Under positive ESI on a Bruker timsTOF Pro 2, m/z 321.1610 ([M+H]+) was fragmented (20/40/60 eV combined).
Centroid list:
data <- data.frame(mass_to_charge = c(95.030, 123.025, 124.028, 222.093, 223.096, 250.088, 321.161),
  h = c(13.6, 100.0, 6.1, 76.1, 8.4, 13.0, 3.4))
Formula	C17H21FN2O3
Smiles	COC1CC(C(=O)N2CCCC2)N(C(=O)c2ccccc2F)C1
Name	(2S,4S)-1-(2-fluorobenzoyl)-4-methoxy-2-(pyrrolidine-1-carbonyl)pyrrolidine
